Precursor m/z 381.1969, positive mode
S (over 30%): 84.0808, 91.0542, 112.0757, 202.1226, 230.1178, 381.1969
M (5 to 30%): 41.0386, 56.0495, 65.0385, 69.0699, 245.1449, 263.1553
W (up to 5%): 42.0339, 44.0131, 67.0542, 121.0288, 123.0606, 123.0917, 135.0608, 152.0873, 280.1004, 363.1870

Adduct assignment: [M+H-H2O]+
Elemental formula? C23H27FN2O3
Are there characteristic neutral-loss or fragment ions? 91.0542 = benzyl/tropylium, 84.0808 = tetrahydropyridinium (piperidine type)
Output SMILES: CC(O)(CNC(=O)C1CCCN(C(=O)Cc2ccccc2)C1)c1ccc(F)cc1
Which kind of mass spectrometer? Orbitrap ID-X, MSn scans merged into one pseudo-MS2
Collision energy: stepped or merged NCE 20/30/40/60
